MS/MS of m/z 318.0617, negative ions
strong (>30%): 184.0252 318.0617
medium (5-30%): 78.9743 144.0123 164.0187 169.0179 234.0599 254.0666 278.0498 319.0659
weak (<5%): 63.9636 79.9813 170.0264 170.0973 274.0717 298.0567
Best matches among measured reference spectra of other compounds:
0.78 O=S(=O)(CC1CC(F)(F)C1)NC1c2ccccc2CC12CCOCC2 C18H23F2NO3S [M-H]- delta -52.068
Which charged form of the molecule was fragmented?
[M-H]-
Neutral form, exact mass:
319.0690
Proposed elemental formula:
C13H15F2NO4S
Ring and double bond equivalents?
6
Propose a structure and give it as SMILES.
O=C(O)c1cccc(CNS(=O)(=O)CC2CC(F)(F)C2)c1
Instrument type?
Bruker timsTOF Pro 2
Which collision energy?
20/40/60 eV combined
CCS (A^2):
165.7
